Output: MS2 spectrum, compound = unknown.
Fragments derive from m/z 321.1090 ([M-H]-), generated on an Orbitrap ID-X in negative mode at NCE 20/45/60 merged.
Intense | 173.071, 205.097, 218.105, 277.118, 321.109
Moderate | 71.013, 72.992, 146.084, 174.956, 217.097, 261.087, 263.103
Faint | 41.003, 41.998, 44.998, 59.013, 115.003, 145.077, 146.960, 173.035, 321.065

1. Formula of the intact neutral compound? C15H18N2O6
2. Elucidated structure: COC(=O)N1CCCc2cc(NC(=O)COCC(=O)O)ccc21
